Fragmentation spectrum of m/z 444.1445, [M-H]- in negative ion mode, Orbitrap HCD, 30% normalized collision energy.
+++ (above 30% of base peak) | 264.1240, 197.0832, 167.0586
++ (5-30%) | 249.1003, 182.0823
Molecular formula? C21H24ClN5O4
Peak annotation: 264.1240 C14H18NO4-, 197.0832 C11H9N4-, 182.0823 C9H12NO3-
What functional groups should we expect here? amide, methoxy, benzene ring, pyridine, piperidine, aryl chloride
Exam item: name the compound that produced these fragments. 1-{6-CHLORO-[1,2,4]TRIAZOLO[4,3-A]PYRIDIN-3-YL}-N-(3,4,5-TRIMETHOXYPHENYL)PIPERIDINE-3-CARBOXAMIDE
Annotation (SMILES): COc1cc(NC(=O)C2CCCN(c3nnc4ccc(Cl)cn34)C2)cc(OC)c1OC
